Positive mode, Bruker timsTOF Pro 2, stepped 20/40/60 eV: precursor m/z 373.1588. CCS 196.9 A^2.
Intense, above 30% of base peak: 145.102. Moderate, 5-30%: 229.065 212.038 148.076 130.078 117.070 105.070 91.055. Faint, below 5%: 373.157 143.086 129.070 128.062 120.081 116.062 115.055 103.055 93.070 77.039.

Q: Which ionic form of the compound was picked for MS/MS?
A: [M+H]+
Q: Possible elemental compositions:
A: C20H24N2O3S (+2.0 ppm), C25H21FO2 (-2.8 ppm), C12H23ClF2N6O3 (+7.3 ppm); 95 CHNOPSFCl formulas within 10 ppm
Q: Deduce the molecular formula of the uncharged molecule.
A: C20H24N2O3S
Q: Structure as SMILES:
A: Cc1cc(S(N)(=O)=O)cc(C(=O)NC2CC(C)(C)c3ccccc32)c1C
